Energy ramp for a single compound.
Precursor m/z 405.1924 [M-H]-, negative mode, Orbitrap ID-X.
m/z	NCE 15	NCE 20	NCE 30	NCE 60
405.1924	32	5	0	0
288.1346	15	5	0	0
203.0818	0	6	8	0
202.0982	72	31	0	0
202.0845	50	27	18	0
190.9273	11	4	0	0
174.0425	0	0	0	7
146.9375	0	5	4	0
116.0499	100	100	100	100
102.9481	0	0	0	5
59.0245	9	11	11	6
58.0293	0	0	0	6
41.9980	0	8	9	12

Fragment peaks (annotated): 288.1346 C15H18N3O3-, 202.0982 C11H12N3O-, 116.0499 C8H6N-, 59.0245 CH3N2O-, 41.9980 CNO-
Which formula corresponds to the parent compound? C23H26N4O3
Resolved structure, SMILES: O=C(NCCn1ccc2ccccc21)NC1CC(=O)N(c2ccc(OCC)cc2)C1
